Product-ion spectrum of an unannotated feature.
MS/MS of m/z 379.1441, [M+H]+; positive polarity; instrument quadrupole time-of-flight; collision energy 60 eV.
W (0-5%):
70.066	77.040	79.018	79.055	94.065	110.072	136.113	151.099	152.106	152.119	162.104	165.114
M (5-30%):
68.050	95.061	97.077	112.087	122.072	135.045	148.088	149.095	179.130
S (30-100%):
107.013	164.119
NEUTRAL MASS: 378.1362
PRECURSOR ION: C17H23N4O4S+
FRAGMENTS: 164.119 C9H14N3+, 148.088 C8H10N3+, 122.072 C6H8N3+, 107.013 C6H3O2+, 68.050 C4H6N+
FORMULA: C17H22N4O4S
RDBE: 9
GROUPS: sulfonamide, benzene ring
SMILES: c12c(cccc1S(=O)(=O)NC1CCCn3nc(C(C)C)nc31)OCCO2
